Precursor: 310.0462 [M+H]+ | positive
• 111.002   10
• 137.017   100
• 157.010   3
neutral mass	309.0384
formula	C13H9F2N3O2S
rdbe	10
name	2,4-difluoro-6-hydroxy-N-({imidazo[2,1-b][1,3]thiazol-6-yl}methyl)benzamide
smiles	O=C(NCc1cn2ccsc2n1)c1c(O)cc(F)cc1F
instrument	Bruker timsTOF Pro 2
collision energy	40 eV
ccs	167.3
